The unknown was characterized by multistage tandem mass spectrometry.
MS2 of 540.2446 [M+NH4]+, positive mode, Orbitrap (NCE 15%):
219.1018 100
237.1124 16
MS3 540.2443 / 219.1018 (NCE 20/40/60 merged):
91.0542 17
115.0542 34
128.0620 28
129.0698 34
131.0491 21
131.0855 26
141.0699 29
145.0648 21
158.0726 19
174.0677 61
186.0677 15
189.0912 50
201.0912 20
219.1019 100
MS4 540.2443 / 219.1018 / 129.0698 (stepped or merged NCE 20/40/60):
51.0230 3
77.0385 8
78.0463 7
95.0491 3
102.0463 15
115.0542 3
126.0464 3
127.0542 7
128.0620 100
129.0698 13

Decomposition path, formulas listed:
C26H38NO11+, minus C13H23NO8 gives C13H15O3+, minus C3H6O3 gives C10H9+
- MolecularFormula: C26H34O11
- Likely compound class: Lignans, neolignans and related compounds / Lignan glycosides
- To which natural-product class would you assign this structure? Shikimates and Phenylpropanoids > Lignans
- Identify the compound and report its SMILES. c1c2c(cc(O)c1OC)C(c1ccc(O)c(OC)c1)C(COC1OC(CO)C(O)C(O)C1O)C(CO)C2
- Name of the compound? Isolariciresinol 9'-O-glucoside
